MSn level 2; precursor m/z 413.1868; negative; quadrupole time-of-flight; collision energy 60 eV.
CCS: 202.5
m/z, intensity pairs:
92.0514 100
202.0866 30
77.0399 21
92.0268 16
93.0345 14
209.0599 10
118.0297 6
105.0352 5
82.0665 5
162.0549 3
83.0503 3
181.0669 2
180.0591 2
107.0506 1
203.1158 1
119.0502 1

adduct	[M-H]-
formula	C26H26N2O3
smiles	O=C(Nc1ccccc1)C1CCN(C(=O)c2ccccc2OCc2ccccc2)CC1
